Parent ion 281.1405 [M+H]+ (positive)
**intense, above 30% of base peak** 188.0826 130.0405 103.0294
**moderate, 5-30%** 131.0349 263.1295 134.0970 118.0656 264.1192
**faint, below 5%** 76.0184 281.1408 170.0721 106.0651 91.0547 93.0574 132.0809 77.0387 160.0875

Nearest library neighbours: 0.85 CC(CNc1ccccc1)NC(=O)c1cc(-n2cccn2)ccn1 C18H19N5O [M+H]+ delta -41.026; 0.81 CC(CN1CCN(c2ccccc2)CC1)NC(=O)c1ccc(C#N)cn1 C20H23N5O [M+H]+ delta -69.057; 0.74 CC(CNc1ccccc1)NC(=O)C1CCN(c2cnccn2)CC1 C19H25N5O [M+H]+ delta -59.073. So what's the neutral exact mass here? 280.1324. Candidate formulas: C16H16N4O (+2.9 ppm), C8H17F5N4O (+3.5 ppm), C9H13FN10 (+8.4 ppm), C13H26ClO2P (-9.5 ppm); 20 CHNOPSFCl formulas within 10 ppm. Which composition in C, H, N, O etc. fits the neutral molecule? C16H16N4O. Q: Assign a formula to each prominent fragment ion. 263.1295 C16H15N4+; 188.0826 C10H10N3O+; 134.0970 C9H12N+; 130.0405 C7H4N3+; 103.0294 C6H3N2+. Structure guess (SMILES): CC(CNc1ccccc1)NC(=O)c1ccc(C#N)cn1. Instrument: Bruker timsTOF Pro 2. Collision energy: stepped 20/40/60 eV. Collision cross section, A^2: 171.5.
